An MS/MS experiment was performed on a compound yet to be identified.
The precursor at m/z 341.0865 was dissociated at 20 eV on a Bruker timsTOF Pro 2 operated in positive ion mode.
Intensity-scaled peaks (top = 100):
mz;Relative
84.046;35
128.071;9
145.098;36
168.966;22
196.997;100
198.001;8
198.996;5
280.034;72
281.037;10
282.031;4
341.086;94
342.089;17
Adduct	[M+H]+
Formula	C15H21BrN2O2
Name	N-[1-(4-bromophenyl)propyl]-2-(morpholin-2-yl)acetamide
Smiles	CCC(NC(=O)CC1CNCCO1)c1ccc(Br)cc1
